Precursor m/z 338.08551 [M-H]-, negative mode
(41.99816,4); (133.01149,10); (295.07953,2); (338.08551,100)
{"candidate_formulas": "C19H17NO3S (-0.4 ppm), C14H24Cl2NO2P (+1.8 ppm), C12H23ClN3O2PS (-2.7 ppm); 37 CHNOPSFCl formulas within 5 ppm", "formula": "C19H17NO3S", "fragments": "133.01149 C8H5S-; 41.99816 CNO-", "smiles": "CCCOC(=O)c1ccc(NC(=O)c2csc3ccccc23)cc1", "instrument": "Orbitrap ID-X", "collision_energy": "20% (normalized)"}
